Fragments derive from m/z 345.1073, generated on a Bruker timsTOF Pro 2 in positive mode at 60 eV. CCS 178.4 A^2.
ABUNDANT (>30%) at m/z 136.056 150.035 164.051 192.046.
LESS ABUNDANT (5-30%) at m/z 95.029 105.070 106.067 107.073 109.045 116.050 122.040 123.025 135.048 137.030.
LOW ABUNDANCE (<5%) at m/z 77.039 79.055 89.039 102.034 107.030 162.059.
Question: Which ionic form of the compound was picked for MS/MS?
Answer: [M+H]+
Question: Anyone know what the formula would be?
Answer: C18H17FN2O2S
Question: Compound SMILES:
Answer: CSc1cccc(N(C)C(=O)c2cc3c(cc2F)NC(=O)CC3)c1
